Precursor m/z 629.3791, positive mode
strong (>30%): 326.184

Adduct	[2M+Na]+
Formula	C17H25N3O2
Fragments	326.184 C17H25N3NaO2+
Instrument	Bruker timsTOF Pro 2
Collision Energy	40 eV
Ccs	247.7
